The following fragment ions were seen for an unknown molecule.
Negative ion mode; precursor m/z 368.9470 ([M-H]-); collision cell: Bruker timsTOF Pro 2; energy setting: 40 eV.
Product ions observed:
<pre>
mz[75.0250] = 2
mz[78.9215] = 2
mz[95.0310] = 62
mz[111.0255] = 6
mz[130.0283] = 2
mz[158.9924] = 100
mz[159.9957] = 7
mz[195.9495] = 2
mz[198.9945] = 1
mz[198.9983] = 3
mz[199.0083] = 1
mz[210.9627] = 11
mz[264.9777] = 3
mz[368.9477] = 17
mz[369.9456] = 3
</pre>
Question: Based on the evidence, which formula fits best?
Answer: C12H8BrFN4O2S
Question: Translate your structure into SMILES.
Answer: O=S(=O)(Nc1nc2ccc(Br)cn2n1)c1cccc(F)c1
Question: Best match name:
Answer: N-{6-bromo-[1,2,4]triazolo[1,5-a]pyridin-2-yl}-3-fluorobenzene-1-sulfonamide
